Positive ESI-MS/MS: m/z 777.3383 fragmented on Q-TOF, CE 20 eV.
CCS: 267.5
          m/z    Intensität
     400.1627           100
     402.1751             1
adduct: [2M+Na]+
formula: C22H23N3O3
precursor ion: C44H46N6NaO6+
